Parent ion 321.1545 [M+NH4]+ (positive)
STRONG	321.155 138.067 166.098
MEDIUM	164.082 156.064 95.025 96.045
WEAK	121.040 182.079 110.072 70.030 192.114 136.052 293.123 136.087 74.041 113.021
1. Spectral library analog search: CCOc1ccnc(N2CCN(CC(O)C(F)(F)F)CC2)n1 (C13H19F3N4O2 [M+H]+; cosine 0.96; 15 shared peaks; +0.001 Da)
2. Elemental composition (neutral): C15H17N3O4
3. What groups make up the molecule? carboxylic acid; amide; methoxy; benzene ring; pyrazole
4. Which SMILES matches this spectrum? COc1cc(NC(=O)CCc2cnn(C)c2)ccc1C(=O)O
5. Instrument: Bruker timsTOF Pro 2
6. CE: stepped 20/40/60 eV
7. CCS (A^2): 173.1
